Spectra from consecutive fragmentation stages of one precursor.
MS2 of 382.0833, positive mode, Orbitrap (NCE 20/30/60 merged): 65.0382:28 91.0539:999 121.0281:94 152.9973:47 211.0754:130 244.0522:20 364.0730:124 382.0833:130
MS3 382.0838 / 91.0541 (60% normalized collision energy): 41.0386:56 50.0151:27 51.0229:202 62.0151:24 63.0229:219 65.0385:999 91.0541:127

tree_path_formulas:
C21H17ClNO4+, minus C14H10ClNO4 gives C7H7+
- Selected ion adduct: [M+H]+
- Give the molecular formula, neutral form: C21H16ClNO4
- 2D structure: O=C(Nc1ccc(Cl)c(C(=O)O)c1)c1ccc(OCc2ccccc2)cc1
